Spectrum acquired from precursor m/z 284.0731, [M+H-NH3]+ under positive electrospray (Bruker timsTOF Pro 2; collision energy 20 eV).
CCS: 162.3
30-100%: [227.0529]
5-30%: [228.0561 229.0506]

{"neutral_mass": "300.0932", "formula": "C16H16N2O2S", "smiles": "c1cc(C)cc(Sc2ccccc2)c1C(=O)NCC(N)=O"}
